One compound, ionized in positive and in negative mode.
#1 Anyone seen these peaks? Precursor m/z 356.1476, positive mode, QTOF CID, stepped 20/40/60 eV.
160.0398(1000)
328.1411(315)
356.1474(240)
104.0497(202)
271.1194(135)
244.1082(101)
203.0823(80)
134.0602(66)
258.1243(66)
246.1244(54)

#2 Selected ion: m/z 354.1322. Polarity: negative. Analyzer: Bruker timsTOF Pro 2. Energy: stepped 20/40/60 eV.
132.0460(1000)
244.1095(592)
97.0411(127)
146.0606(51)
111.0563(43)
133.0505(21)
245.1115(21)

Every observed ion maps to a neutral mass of 355.1403 from 356.1476 as [M+H]+, 355.1395 from 354.1322 as [M-H]-.
Question: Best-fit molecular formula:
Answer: C16H17N7O3
Question: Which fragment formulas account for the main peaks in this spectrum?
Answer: from the [M-H]- precursor, 244.1095 C13H14N3O2-; 132.0460 C8H6NO-; 111.0563 C5H7N2O-
Question: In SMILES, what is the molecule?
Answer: Cc1ccc2oc(C(=O)N3CCN(C(=O)Cn4cnnn4)CC3)cc2n1
